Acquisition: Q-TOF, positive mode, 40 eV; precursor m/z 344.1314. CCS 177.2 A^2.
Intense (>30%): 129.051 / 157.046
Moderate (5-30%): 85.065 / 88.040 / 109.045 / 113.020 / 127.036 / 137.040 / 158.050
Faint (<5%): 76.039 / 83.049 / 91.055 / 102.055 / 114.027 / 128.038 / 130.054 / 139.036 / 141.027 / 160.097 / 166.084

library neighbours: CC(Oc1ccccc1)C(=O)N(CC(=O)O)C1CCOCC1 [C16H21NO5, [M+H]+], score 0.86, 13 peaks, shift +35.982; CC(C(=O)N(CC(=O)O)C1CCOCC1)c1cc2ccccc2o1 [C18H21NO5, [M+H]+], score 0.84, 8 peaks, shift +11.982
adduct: [M+H]+
candidate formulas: C11H25N3O5S2 (+1.6 ppm), C16H19F2NO5 (+2.9 ppm), C15H21NO8 (-7.6 ppm), C11H26ClN5OS2 (-7.6 ppm), C14H19ClFN5O2 (+8.7 ppm); 61 CHNOPSFCl formulas within 10 ppm
formula: C16H19F2NO5
fragments: 157.046 C8H7F2O+; 129.051 C7H7F2+; 127.036 C7H5F2+
diagnostic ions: 109.045 = fluorobenzyl
smiles: CC(Oc1ccc(F)c(F)c1)C(=O)N(CC(=O)O)C1CCOCC1
